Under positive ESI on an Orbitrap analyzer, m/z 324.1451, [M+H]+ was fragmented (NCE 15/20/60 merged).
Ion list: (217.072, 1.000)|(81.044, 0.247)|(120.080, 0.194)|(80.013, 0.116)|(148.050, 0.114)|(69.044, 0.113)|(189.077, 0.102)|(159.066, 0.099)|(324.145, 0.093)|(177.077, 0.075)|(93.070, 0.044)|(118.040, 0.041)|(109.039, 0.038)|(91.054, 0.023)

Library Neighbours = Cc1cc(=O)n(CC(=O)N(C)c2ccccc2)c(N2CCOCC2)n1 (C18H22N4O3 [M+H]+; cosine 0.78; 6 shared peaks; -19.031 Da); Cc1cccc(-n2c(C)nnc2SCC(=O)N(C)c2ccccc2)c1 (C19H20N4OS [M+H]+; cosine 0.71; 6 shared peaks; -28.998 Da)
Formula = C17H17N5O2
Fragments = 217.072 C10H9N4O2+; 189.077 C9H9N4O+; 177.077 C8H9N4O+; 159.066 C8H7N4+; 148.050 C7H6N3O+; 120.080 C8H10N+; 81.044 C4H5N2+; 69.044 C3H5N2+
Smiles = Cc1cccc(NC(=O)COc2cc(-n3cccn3)nc(C)n2)c1
